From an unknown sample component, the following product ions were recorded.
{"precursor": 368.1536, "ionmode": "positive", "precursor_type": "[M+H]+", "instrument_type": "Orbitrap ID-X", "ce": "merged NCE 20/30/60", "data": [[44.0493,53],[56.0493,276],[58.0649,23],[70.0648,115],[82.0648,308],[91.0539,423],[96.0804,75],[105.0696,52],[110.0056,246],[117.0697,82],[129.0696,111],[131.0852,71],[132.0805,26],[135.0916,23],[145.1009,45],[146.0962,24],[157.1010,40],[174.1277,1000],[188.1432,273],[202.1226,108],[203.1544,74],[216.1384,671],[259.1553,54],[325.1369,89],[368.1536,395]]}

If [M+H]+ is correct, the neutral compound is 368.1536 - 1.0073 = 367.1463 Da.
Filtering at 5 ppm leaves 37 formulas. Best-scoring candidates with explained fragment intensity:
C19H21N5OS -1.0 ppm, 100%
C11H23ClFN9S -1.8 ppm, 96%
C16H22FN5O2S -4.1 ppm, 100%
Tied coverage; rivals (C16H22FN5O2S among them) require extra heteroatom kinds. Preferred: C19H21N5OS, -1.0 ppm, RDBE 12.
Assign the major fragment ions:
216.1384 C14H18NO+, loss of C5H4N4S
202.1226 C13H16NO+, loss of C6H6N4S
188.1432 C13H18N+, loss of C6H4N4OS
174.1277 C12H16N+, loss of C7H6N4OS
129.0696 C10H9+, loss of C9H13N5OS
91.0539 C7H7+, loss of C12H15N5OS; benzyl/tropylium
82.0648 C5H8N+, loss of C14H14N4OS
70.0648 C4H8N+, loss of C15H14N4OS
56.0493 C3H6N+, loss of C16H16N4OS
Substructures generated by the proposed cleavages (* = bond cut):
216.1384 *CC(=O)N1CCC(Cc2ccccc2)CC1
202.1226 *C(=O)N1CCC(Cc2ccccc2)CC1
174.1277 *N1CCC(Cc2ccccc2)CC1
91.0539 *Cc1ccccc1
Confirmed: O=C(Cn1nnnc1-c1ccsc1)N1CCC(Cc2ccccc2)CC1 (C19H21N5OS).
